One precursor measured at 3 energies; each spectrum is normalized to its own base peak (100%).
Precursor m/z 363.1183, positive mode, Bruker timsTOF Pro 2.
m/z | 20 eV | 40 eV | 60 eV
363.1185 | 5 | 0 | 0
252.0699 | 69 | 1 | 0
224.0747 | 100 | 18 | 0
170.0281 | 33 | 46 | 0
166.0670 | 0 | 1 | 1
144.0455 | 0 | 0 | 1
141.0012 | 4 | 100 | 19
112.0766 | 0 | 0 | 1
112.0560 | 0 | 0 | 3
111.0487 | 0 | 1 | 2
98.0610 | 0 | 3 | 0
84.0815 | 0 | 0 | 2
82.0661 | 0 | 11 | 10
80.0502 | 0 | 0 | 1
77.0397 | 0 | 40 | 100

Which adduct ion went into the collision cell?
[M+H]+
Which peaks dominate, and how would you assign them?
252.0699 C12H14NO3S+, 82.0661 C5H8N+
Which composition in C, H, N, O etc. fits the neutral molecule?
C18H19FN2O3S
Assigned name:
1-(benzenesulfonyl)-N-(2-fluorophenyl)piperidine-4-carboxamide
Deduced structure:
O=C(Nc1ccccc1F)C1CCN(S(=O)(=O)c2ccccc2)CC1
